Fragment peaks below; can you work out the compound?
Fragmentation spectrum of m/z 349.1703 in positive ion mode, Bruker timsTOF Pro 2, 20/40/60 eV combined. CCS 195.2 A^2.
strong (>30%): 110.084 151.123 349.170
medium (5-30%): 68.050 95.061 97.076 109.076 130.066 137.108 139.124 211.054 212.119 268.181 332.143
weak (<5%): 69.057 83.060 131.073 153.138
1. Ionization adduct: [M+H]+
2. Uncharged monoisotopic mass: 348.1620
3. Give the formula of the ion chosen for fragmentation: C17H25N4O2S+
4. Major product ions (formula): 151.123 C9H15N2+; 137.108 C8H13N2+; 95.061 C5H7N2+
5. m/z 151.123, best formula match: C9H15N2+
6. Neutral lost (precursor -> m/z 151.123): C8H10N2O2S
7. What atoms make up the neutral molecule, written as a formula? C17H24N4O2S
8. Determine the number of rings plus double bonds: 8
9. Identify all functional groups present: aniline nitrogen; sulfonamide; benzene ring; pyrazole
10. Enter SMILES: Cn1cc(CN2CCc3cc(S(N)(=O)=O)ccc32)c(C(C)(C)C)n1
